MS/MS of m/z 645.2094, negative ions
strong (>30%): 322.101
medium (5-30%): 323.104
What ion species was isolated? [2M-H]-. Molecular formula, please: C15H15F2N3O3. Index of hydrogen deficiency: 9. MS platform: Bruker timsTOF Pro 2. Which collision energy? 20 eV. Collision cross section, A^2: 225.8.
